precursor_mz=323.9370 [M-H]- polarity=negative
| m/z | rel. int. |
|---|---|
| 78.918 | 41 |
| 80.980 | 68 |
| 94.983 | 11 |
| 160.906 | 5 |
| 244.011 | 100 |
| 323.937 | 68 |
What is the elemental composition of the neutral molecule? C9H12BrNO3S2
Which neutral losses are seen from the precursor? BrH (hydrogen bromide) to 244.011
Characteristic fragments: 78.918 = bromide
Which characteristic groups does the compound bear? sulfonamide, thiophene, aryl bromide
Structure, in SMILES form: O=S(=O)(NCC1CCCO1)c1ccc(Br)s1
What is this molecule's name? 5-bromo-N-(2-oxolanylmethyl)-2-thiophenesulfonamide
Instrument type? Orbitrap ID-X
CE: merged NCE 20/30/60
